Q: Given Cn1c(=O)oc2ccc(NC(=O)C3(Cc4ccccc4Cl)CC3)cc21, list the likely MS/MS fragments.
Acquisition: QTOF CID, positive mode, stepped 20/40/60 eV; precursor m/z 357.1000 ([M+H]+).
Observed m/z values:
strong (>30%): 357.1012 [C19H18ClN2O3+] 125.0160 [C7H6Cl+] 163.0510 [C8H7N2O2+] 130.0784 [C10H10+] 129.0706 [C10H9+]
medium (5-30%): 191.0482 329.1063 [C18H18ClN2O2+] 232.0852 128.0629 [C10H8+] 115.0549 [C9H7+] 217.0617 [C11H9N2O3+] 122.0242
weak (<5%): 137.0165 [C8H6Cl+] 127.0549 [C10H7+] 136.0401 [C7H6NO2+] 151.0313 [C9H8Cl+] 287.0587 [C15H12ClN2O2+] 245.0933
Ion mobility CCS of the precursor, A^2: 183.6
